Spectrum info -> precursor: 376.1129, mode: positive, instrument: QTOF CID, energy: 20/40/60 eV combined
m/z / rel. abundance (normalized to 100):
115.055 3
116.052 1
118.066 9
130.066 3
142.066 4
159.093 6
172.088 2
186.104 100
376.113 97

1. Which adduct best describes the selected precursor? [M+H]+
2. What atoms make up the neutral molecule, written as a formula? C18H18FN3O3S
3. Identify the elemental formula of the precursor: C18H19FN3O3S+
4. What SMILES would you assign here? COc1ccc(S(=O)(=O)Nc2cc(-c3ccccc3C)nn2C)cc1F
